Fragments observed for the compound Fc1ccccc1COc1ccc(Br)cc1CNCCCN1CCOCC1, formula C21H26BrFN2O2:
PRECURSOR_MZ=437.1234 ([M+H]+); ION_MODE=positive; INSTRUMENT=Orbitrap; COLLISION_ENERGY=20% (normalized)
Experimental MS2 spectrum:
100.075:6[C5H10NO+] 109.045:14[C7H6F+] 128.107:66[C7H14NO+] 214.079:3[C14H11FO+] 292.997:12[C14H11BrFO+] 350.055:14[C17H18BrFNO+] 437.123:100[C21H27BrFN2O2+]
